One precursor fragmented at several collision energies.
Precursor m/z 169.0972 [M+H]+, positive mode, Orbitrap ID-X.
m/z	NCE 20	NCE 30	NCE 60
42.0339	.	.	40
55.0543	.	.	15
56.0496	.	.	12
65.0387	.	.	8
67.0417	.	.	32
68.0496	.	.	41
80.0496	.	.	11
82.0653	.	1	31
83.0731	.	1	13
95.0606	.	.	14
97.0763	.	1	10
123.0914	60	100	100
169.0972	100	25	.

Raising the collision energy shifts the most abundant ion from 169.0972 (C8H13N2O2+) to 123.0914 (C7H11N2+).
fragments: 123.0914 C7H11N2+; 97.0763 C5H9N2+; 95.0606 C5H7N2+; 80.0496 C5H6N+
formula: C8H12N2O2
smiles: Cc1n[nH]c(C)c1C(C)C(=O)O
